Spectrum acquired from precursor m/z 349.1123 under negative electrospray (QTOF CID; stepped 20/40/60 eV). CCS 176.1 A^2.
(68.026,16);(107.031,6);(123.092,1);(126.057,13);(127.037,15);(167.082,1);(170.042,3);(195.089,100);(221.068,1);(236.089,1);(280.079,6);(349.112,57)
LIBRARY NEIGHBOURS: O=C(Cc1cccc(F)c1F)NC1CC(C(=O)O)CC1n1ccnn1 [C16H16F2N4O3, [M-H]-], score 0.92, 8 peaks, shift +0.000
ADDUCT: [M-H]-
FORMULA: C16H16F2N4O3
GROUPS: carboxylic acid, amide, benzene ring, aryl fluoride
SMILES: C1(C(=O)O)CC(NC(=O)Cc2cc(F)ccc2F)C(n2ccnn2)C1
